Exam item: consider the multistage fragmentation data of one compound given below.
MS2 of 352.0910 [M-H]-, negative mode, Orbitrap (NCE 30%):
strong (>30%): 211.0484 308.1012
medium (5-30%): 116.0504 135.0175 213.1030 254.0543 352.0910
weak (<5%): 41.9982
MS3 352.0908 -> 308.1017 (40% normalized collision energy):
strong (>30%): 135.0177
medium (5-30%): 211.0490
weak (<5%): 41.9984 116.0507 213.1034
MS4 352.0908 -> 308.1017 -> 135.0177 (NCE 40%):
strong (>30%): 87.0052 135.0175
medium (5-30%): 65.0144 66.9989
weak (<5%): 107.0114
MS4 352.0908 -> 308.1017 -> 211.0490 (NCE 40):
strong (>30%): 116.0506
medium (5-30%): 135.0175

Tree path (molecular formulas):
C16H13F3N3O3- -(CO2)-> C15H13F3N3O- -(C11H11NO)-> C4H2F3N2-
C16H13F3N3O3- -(CO2)-> C15H13F3N3O- -(C5H7NO)-> C10H6F3N2-
FORMULA: C16H14F3N3O3
SMILES: O=C(O)C1CCN(C(=O)c2cccc(-n3ccc(C(F)(F)F)n3)c2)C1
